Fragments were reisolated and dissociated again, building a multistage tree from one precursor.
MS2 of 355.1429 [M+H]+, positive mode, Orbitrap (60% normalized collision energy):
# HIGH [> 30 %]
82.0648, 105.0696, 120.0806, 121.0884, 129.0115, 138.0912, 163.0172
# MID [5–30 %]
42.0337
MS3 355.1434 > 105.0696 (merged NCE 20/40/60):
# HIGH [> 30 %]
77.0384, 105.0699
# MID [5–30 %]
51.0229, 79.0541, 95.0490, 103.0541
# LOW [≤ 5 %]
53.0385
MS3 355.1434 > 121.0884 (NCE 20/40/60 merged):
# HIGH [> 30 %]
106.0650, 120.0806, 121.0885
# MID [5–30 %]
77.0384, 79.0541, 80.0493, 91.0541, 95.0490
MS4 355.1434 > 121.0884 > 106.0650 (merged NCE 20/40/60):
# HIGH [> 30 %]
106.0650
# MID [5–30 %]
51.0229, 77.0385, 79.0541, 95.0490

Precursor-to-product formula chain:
C15H23N4O4S+ -(C7H14N4O4S)-> C8H9+
C15H23N4O4S+ -(C7H12N3O4S)-> C8H11N+ -(CH3)-> C7H8N+
{"formula": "C15H22N4O4S", "smiles": "CN1CC2(CC3CCC(C2)N3S(=O)(=O)c2cn(C)cn2)OCC1=O"}
